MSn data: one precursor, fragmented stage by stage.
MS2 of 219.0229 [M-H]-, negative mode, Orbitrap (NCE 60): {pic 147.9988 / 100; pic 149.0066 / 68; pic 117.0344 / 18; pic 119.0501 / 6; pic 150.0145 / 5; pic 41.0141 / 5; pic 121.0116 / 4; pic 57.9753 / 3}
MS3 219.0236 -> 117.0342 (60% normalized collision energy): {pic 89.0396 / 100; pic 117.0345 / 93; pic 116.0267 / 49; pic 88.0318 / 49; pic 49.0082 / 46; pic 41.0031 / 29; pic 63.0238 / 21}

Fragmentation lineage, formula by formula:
C10H7N2O2S- -(C2H2N2OS)-> C8H5O-
Which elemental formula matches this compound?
C10H8N2O2S
Candidate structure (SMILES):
NC1=NC(=O)C(=Cc2ccc(O)cc2)S1
